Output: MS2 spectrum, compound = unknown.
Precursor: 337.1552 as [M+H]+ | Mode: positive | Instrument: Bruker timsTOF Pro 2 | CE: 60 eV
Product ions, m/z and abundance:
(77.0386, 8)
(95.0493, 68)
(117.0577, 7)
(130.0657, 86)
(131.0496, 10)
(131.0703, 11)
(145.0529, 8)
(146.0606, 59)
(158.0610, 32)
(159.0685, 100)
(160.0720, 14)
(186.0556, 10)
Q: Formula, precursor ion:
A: C20H21N2O3+
Q: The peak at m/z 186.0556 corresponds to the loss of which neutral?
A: C9H13NO
Q: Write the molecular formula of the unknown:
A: C20H20N2O3
Q: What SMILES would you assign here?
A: Cc1ccc(CN(C(=O)Cn2ccc(=O)c3ccccc32)C2CC2)o1
